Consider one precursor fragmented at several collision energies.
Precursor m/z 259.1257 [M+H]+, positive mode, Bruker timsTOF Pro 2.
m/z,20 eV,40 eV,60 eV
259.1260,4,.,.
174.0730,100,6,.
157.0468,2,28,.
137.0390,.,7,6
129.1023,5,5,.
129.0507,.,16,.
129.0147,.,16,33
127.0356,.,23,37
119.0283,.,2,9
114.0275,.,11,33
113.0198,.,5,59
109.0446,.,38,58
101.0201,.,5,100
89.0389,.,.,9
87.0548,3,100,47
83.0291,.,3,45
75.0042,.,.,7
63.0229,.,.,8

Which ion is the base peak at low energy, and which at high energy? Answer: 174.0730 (C8H10F2NO+) and 101.0201 (C5H3F2+), respectively.
- Determine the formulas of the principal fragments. 174.0730 C8H10F2NO+, 157.0468 C8H7F2O+, 129.0507 C7H7F2+, 129.0147 C6H3F2O+, 127.0356 C7H5F2+, 114.0275 C6H4F2+, 113.0198 C6H3F2+, 109.0446 C7H6F+
- Deduce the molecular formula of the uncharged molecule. C12H16F2N2O2
- Annotation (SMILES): CC(C)NC(=O)NCCOc1ccc(F)cc1F
